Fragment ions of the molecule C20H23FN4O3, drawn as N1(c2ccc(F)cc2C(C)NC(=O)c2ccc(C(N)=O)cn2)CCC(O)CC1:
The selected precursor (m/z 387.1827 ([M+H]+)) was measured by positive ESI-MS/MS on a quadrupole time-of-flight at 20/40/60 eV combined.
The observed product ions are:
strong (>30%): 178.1034 [C11H13FN+] 204.1192 [C13H15FN+] 222.1296 [C13H17FNO+] 387.1836 [C20H24FN4O3+]
medium (5-30%): 121.0409 150.0720 [C9H9FN+] 162.0719 [C10H9FN+] 192.0775
